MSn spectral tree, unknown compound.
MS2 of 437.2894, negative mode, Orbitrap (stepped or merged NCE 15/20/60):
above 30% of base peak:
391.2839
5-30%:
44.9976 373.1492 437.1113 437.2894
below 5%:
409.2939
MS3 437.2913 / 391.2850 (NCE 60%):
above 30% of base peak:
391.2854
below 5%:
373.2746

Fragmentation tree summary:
C25H41O6-, minus CH2O2 gives C24H39O4-
{"adduct": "[M+HCOO]-", "formula": "C24H40O4", "np_class": "Terpenoids; Steroids", "smiles": "CC(CCC(=O)O)C1CCC2C3C(O)CC4CC(O)CCC4(C)C3CCC12C", "reported_from": "Homo sapiens"}
